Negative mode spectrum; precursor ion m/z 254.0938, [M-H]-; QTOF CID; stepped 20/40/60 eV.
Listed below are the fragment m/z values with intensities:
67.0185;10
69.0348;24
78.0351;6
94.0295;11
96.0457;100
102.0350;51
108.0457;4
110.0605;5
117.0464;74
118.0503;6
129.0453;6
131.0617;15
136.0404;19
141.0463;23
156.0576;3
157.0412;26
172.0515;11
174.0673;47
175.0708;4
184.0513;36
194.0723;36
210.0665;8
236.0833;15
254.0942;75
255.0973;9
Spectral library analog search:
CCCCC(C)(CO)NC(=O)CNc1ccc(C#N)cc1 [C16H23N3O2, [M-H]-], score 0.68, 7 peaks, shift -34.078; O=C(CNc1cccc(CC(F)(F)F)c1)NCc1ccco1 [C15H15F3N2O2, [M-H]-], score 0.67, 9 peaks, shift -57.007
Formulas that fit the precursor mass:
C14H13N3O2 (+1.2 ppm), C11H14FN3O3 (-3.3 ppm), C12H18NO3P (-5.3 ppm); 17 CHNOPSFCl formulas within 10 ppm
What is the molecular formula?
C14H13N3O2
Key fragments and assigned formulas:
117.0464 C7H5N2-; 102.0350 C7H4N-; 96.0457 C5H6NO-
What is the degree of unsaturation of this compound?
10
Which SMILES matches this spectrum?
N#Cc1cccc(NCC(=O)NCc2ccco2)c1
